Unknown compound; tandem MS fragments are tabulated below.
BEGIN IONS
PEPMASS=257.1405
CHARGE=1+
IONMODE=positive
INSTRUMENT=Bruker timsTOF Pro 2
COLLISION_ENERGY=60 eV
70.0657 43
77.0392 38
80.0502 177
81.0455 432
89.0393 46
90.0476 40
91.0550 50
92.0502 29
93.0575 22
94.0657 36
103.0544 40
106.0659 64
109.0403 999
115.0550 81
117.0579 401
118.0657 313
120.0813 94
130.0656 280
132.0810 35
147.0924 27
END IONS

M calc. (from [M+H]+): 257.1405 - 1.0073 = 256.1332 Da
Neutral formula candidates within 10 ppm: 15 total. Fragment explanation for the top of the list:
C11H17FN4O2 -1.3 ppm, 89%
C14H16N4O +3.2 ppm, 99%
C12H21N2O2P -3.3 ppm, 89%
C14H16N4O explains the most fragment signal, so it is taken as the formula (+3.2 ppm, 9 rings plus double bonds).
Annotated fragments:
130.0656 C9H8N+, loss of C5H9N3O
120.0813 C8H10N+, loss of C6H7N3O
118.0657 C8H8N+, loss of C6H9N3O
117.0579 C8H7N+, loss of C6H10N3O
109.0403 C5H5N2O+, loss of C9H12N2
81.0455 C4H5N2+, loss of C10H12N2O
80.0502 C5H6N+, loss of C9H11N3O
The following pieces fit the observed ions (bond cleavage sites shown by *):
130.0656 *CCCC(*)c1cccnc1
120.0813 *CCC(*)c1cccnc1
118.0657 *CCC(*)c1cccnc1
117.0579 *CCC(*)c1cccnc1
Assigned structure Cc1nc(C(=O)N2CCCC2c2cccnc2)c[nH]1; molecular formula C14H16N4O.
